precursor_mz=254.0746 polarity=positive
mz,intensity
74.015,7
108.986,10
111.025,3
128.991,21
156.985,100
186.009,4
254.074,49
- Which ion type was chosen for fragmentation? [M+H-NH3]+
- what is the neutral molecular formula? C13H16ClFN2O
- Translate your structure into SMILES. N1(C(=O)c2ccc(Cl)cc2F)CCCC(N)C1C
- Instrument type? Bruker timsTOF Pro 2
- CE: stepped 20/40/60 eV
- Collision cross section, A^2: 150.4
